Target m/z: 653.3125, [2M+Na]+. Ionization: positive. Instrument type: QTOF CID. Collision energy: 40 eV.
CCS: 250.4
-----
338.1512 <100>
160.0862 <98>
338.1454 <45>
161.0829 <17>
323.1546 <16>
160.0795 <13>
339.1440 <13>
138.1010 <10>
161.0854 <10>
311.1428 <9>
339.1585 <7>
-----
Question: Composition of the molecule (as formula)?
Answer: C15H18FN7
Question: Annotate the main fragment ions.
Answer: 161.0829 C8H9N4+
Question: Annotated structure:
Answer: Cc1ccc(F)c(-n2nnnc2CNC(C)Cn2cccn2)c1
